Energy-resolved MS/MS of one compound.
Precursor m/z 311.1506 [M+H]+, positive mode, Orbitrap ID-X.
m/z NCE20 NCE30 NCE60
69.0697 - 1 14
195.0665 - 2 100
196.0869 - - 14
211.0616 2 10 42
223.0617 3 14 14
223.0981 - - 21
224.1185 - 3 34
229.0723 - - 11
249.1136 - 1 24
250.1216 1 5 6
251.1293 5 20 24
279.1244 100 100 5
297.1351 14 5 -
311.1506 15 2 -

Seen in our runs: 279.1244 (C16H15N4O+) tops the low-energy scan, 195.0665 (C11H7N4+) tops the high-energy scan.
What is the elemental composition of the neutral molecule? C17H18N4O2. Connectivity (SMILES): COC(=O)C(C#N)c1nc2ccccc2nc1N1CCCCC1. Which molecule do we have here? methyl cyano[3-(1-piperidinyl)-2-quinoxalinyl]acetate.
